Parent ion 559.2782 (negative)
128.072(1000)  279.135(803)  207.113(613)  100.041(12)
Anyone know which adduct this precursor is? [2M-H]-. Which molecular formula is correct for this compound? C14H20N2O4. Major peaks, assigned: 279.135 C14H19N2O4-; 207.113 C11H15N2O2-; 128.072 C6H10NO2-. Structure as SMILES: Cc1noc(C)c1CCC(=O)N(CCC(=O)O)C1CC1. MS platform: Bruker timsTOF Pro 2. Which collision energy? 40 eV. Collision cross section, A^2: 231.2.
